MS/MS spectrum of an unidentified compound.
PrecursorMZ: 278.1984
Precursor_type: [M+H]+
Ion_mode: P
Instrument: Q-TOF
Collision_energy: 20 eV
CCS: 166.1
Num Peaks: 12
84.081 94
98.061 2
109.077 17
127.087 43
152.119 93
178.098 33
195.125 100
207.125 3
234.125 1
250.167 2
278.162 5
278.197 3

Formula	C14H23N5O
Smiles	Cn1ncc2c1CCCN(C(=O)NCCC1(N)CC1)C2
